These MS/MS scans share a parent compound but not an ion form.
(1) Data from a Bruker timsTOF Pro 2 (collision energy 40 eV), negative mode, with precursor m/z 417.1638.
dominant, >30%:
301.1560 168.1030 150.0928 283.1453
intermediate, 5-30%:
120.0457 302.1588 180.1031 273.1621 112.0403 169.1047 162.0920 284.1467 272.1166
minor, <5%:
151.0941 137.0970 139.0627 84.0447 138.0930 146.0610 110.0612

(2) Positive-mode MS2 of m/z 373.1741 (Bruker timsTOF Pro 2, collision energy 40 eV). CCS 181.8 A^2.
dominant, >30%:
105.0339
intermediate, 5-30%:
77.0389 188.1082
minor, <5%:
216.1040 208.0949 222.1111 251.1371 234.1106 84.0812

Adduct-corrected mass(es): 372.1656 from 417.1638 as [M+HCOO]-, 372.1668 from 373.1741 as [M+H]+.
Formula	C18H23F3N2O3
Fragments	from the [M+HCOO]- precursor, 301.1560 C17H21N2O3-, 283.1453 C17H19N2O2-, 168.1030 C9H14NO2-, 150.0928 C9H12NO-, 120.0457 C7H6NO-
Smiles	CCC(NC(=O)C1CCCN(C(=O)c2ccccc2)C1)C(O)C(F)(F)F
Name	1-benzoyl-N-(1,1,1-trifluoro-2-hydroxypentan-3-yl)piperidine-3-carboxamide
